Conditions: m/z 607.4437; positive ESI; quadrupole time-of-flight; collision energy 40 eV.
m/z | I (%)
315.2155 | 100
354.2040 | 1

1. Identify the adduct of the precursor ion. [2M+Na]+
2. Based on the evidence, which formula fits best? C16H28N4O
3. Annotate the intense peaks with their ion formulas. 315.2155 C16H28N4NaO+
